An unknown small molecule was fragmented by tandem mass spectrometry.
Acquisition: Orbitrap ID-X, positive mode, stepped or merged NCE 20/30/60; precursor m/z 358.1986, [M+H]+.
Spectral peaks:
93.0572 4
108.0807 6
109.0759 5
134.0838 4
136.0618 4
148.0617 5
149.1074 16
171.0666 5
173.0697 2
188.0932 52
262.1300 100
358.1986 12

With [M+H]+ as the ion type, we get M = 358.1986 - 1.0073 = 357.1913.
The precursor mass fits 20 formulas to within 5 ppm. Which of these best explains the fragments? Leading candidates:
C17H23N7O2 0.0 ppm, 100%
C17H31N3OS2 +1.3 ppm, 66%
C14H27ClF3N5 +1.7 ppm, 53%
C17H23N7O2 accounts for m/z 188.0932 as C9H10N5+, something the runner-up C17H31N3OS2 cannot do.
Formula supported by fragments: C17H23N7O2, 0.0 ppm, RDBE 10.
Proposed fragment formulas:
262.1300 C12H16N5O2+, loss of C5H8N2
188.0932 C9H10N5+, loss of C8H14N2O2
171.0666 C9H7N4+, loss of C8H17N3O2
149.1074 C9H13N2+, loss of C8H11N5O2
148.0617 C6H6N5+, loss of C11H18N2O2
109.0759 C6H9N2+, loss of C11H15N5O2
108.0807 C7H10N+, loss of C10H14N6O2
Hence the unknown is Cc1n[nH]c(C)c1C1CCCN1c1ncnc2c1ncn2C(CO)CO, corresponding to C17H23N7O2.
Note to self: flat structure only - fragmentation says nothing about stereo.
